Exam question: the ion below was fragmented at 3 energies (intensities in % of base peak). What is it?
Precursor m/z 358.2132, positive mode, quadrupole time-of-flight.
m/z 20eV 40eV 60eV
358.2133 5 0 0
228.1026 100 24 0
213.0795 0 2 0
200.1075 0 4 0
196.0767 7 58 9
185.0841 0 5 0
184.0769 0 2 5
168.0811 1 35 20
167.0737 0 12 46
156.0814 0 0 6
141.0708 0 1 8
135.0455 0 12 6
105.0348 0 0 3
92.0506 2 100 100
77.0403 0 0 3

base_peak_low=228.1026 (C14H14NO2+); base_peak_high=92.0506 (C6H6N+)
{"adduct": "[M+H]+", "formula": "C20H27N3O3", "smiles": "COc1cc(CNCC2CN(C)CCO2)ccc1OCc1ccncc1"}
